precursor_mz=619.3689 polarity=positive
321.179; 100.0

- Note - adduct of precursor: [2M+Na]+
- Chemical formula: C15H26N2O4
- Which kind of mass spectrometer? Bruker timsTOF Pro 2
- Which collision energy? 20 eV
- CCS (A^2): 235.9
